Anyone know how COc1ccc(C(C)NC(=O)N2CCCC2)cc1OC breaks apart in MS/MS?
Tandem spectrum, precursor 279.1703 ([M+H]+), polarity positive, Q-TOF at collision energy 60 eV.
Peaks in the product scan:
abundant: 91.0547 [C7H7+],77.0390 [C6H5+],119.0496 [C8H7O+],107.0495 [C7H7O+],135.0446 [C8H7O2+],103.0546 [C8H7+],121.0652 [C8H9O+],134.0730 [C9H10O+],79.0548 [C6H7+],150.0678 [C9H10O2+]. less abundant: 105.0703 [C8H9+],104.0621 [C8H8+],118.0417 [C8H6O+],90.0469 [C7H6+],149.0602 [C9H9O2+],93.0703 [C7H9+].
Ion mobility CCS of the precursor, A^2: 237.2
